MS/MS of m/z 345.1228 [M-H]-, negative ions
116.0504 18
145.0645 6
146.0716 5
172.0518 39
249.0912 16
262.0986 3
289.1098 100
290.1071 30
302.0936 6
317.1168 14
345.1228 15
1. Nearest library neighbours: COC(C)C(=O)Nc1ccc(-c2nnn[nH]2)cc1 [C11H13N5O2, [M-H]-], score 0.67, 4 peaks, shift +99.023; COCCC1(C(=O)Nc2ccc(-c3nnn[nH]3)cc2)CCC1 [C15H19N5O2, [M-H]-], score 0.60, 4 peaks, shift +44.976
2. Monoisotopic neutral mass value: 346.1291
3. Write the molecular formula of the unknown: C17H14N8O
4. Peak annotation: 262.0986 C16H12N3O-, 172.0518 C9H6N3O-, 146.0716 C8H8N3-, 116.0504 C8H6N-
5. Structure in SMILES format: n1(-c2ccc(NC(=O)c3ccc(-n4ccnn4)cc3)cc2C)cnnn1
6. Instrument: Bruker timsTOF Pro 2
7. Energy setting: 20 eV
8. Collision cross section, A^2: 188.7
